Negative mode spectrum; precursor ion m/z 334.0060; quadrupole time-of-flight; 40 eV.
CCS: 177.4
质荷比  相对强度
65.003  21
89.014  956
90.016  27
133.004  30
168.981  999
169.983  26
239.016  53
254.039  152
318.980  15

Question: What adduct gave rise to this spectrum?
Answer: [M-H]-
Question: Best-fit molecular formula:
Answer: C14H10ClN3O3S
Question: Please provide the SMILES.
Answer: COc1cccc(-c2nsc(NC(=O)c3ccoc3Cl)n2)c1
Question: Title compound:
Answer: 2-chloro-N-[3-(3-methoxyphenyl)-1,2,4-thiadiazol-5-yl]furan-3-carboxamide
